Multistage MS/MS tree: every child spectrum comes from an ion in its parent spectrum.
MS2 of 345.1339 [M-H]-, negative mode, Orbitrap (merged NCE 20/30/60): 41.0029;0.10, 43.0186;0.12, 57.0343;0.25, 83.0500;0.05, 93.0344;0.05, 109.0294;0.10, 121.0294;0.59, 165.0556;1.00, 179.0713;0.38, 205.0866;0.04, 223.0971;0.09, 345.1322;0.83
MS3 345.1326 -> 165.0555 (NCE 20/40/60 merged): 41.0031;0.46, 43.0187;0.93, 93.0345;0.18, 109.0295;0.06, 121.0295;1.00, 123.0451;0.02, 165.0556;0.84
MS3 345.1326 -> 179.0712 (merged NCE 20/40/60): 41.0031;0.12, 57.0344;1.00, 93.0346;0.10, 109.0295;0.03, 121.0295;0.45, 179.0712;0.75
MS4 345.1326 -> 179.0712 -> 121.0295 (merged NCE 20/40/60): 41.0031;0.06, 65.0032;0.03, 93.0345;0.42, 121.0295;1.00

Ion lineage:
C19H21O6- -(C10H12O3)-> C9H9O3-
C19H21O6- -(C9H10O3)-> C10H11O3- -(C3H6O)-> C7H5O2-
Elemental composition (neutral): C19H22O6. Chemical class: Linear diarylheptanoids. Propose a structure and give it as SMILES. O=C(CCc1ccc(O)c(O)c1)CCC(O)Cc1ccc(O)c(O)c1.
